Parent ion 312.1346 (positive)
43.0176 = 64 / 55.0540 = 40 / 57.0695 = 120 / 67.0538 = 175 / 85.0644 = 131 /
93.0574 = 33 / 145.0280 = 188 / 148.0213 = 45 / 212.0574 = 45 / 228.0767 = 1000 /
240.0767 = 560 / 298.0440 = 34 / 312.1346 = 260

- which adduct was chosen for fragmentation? [M+H]+
- What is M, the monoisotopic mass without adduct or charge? 311.1270
- what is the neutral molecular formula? C17H17N3O3
- Substructure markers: 57.0695 = butyl cation
- Translate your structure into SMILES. O=C(Nc1cnn(C2CCOCC2)c1)c1cc2ccccc2o1
- Instrument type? Orbitrap ID-X
- Which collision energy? NCE 30%
